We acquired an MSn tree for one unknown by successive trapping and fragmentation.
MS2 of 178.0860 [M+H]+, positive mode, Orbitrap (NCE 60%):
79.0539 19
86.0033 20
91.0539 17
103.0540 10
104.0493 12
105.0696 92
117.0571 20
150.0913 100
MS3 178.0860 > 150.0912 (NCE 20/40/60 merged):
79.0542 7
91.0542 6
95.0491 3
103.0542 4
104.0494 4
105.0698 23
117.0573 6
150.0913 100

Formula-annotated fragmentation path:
C10H12NO2+ -(CO)-> C9H12NO+
1. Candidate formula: C10H11NO2
2. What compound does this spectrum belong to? 5,6,7,8-tetrahydroisoquinoline-3-carboxylic acid
3. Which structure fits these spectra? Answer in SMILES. n1cc2c(cc1C(=O)O)CCCC2
